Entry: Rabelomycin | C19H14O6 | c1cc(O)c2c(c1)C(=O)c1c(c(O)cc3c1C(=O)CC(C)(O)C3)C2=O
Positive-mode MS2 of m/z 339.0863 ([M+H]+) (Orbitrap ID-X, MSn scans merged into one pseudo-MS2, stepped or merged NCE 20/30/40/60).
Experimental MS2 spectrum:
strong (>30%): 255.065 [C15H11O4+] 293.081 [C18H13O4+] 297.076 [C17H13O5+] 321.076 [C19H13O5+] 339.086 [C19H15O6+]
medium (5-30%): 43.018 [C2H3O+] 219.081 247.076 [C17H11O2+] 275.071 [C18H11O3+] 278.058 [C17H10O4+] 279.066 [C17H11O4+] 307.061 [C18H11O5+]
